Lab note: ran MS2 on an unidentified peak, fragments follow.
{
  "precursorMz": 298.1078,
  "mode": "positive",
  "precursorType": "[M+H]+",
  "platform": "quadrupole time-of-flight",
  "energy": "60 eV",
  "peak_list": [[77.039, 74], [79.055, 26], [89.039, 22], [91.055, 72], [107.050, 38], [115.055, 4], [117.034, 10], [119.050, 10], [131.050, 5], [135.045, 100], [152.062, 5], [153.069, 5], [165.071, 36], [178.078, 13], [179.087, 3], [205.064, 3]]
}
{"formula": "C17H15NO4", "smiles": "O=C(O)c1cccc(CNC(=O)C2COc3ccccc32)c1", "name": "3-{[(2,3-dihydro-1-benzofuran-3-yl)formamido]methyl}benzoic acid"}
